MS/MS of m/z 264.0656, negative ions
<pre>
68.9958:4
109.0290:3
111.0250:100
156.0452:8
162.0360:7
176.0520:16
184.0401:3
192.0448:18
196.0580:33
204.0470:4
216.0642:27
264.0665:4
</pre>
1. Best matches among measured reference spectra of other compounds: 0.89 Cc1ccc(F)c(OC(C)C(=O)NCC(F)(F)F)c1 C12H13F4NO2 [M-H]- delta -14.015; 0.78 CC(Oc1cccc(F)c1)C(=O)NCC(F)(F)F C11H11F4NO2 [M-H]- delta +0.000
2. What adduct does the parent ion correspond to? [M-H]-
3. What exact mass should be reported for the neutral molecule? 265.0726
4. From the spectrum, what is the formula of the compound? C11H11F4NO2
5. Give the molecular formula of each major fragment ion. 216.0642 C10H9F3NO-, 196.0580 C10H8F2NO-, 176.0520 C10H7FNO-, 156.0452 C10H6NO-, 111.0250 C6H4FO-
6. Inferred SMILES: CC(Oc1ccccc1F)C(=O)NCC(F)(F)F
7. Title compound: 2-(2-fluorophenoxy)-N-(2,2,2-trifluoroethyl)propanamide
8. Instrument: Bruker timsTOF Pro 2
9. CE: 20 eV
10. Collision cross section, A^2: 151.5
